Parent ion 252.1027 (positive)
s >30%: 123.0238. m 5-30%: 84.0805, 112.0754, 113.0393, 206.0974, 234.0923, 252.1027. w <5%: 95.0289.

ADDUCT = [M+H]+
FORMULA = C13H14FNO3
PRECURSOR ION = C13H15FNO3+
FRAGMENTS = 234.0923 C13H13FNO2+, 206.0974 C12H13FNO+, 123.0238 C7H4FO+, 112.0754 C6H10NO+, 84.0805 C5H10N+
DIAGNOSTIC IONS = 84.0805 = tetrahydropyridinium (piperidine type)
SMILES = O=C(O)C1CCCN(C(=O)c2ccc(F)cc2)C1
NAME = 1-(4-fluorobenzoyl)piperidine-3-carboxylic Acid
INSTRUMENT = Orbitrap ID-X
COLLISION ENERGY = NCE 20/30/60 merged
